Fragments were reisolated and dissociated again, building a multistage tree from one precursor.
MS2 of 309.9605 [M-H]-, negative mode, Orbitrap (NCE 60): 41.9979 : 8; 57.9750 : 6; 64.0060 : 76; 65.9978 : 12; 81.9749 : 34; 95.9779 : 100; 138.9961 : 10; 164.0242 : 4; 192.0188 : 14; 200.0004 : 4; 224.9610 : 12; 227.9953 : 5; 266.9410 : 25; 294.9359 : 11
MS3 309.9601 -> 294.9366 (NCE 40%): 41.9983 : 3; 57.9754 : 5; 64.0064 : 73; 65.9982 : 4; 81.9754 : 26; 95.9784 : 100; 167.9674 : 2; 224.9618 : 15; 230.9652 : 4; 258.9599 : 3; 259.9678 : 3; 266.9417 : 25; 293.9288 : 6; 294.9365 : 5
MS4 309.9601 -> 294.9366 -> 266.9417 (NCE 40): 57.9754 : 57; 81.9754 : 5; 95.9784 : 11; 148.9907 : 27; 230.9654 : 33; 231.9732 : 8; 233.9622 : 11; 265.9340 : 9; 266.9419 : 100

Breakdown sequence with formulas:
C12H6Cl2N3OS- -(CH3)-> C11H3Cl2N3OS- -(CO)-> C10H3Cl2N3S-
Which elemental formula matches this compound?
C12H7Cl2N3OS
Deduced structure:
CSc1nc(-c2ccc(Cl)cc2Cl)[nH]c(=O)c1C#N
